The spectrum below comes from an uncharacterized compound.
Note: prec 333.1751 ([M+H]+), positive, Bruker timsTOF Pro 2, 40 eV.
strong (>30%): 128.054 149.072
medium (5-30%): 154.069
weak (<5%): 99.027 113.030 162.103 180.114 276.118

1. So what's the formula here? C17H24N4OS
2. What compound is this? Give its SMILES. CCc1nc(C)c(C(C)N(C)C(=O)c2cc3n(n2)CCCC3)s1
3. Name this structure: N-[1-(2-ethyl-4-methyl-1,3-thiazol-5-yl)ethyl]-N-methyl-4H,5H,6H,7H-pyrazolo[1,5-a]pyridine-2-carboxamide
